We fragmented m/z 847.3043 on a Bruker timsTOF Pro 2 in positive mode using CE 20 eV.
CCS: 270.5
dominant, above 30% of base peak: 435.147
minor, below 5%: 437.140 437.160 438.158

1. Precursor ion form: [2M+Na]+
2. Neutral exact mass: 412.1569
3. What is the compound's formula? C21H24N4O3S
